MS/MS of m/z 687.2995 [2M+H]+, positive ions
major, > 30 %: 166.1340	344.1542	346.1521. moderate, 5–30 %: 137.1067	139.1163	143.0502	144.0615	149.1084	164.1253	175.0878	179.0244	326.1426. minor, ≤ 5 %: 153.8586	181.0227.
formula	C19H22ClN3O
fragments	326.1426 C19H21ClN3+, 166.1340 C9H16N3+, 143.0502 C10H7O+, 137.1067 C8H13N2+
smiles	Cc1cc(C2CCCN(C(=O)C3CC3c3cccc(Cl)c3)C2)n[nH]1
instrument	Bruker timsTOF Pro 2
collision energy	60 eV
ccs	270.1
